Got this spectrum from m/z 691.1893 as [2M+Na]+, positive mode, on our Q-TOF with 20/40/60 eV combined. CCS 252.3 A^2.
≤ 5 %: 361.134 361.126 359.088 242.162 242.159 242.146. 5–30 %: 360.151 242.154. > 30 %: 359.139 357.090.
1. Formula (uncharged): C16H18N2O4S
